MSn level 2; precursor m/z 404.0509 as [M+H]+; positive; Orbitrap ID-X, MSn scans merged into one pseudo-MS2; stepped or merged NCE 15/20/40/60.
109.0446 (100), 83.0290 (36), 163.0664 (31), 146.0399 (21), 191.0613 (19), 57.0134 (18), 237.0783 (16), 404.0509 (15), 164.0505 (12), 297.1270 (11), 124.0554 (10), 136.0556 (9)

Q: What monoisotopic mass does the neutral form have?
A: 403.0444
Q: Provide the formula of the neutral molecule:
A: C17H15BrFN5O
Q: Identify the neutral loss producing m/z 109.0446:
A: C10H10BrN5O
Q: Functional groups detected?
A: amide; benzene ring; aryl fluoride; aryl bromide
Q: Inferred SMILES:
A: Cc1ccc(NC(=O)c2nnn(Cc3ccc(F)cc3)c2N)c(Br)c1
